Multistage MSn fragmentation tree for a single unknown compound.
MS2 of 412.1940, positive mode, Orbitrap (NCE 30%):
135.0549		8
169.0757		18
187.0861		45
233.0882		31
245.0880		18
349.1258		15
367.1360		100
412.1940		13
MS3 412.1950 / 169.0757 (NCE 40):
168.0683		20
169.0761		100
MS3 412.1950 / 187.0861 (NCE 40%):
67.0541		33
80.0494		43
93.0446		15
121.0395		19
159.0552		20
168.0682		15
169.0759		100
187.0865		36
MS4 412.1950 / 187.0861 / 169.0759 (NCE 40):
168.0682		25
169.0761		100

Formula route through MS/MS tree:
C22H24F2N5O+, minus C11H15F2N3O gives C11H9N2+
C22H24F2N5O+, minus C11H13F2N3 gives C11H11N2O+, minus H2O gives C11H9N2+
1. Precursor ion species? [M+H]+
2. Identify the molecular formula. C22H23F2N5O
3. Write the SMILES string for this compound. CN(C)C(=O)c1cccnc1N1CCC(c2ncc(-c3ccc(F)c(F)c3)[nH]2)CC1
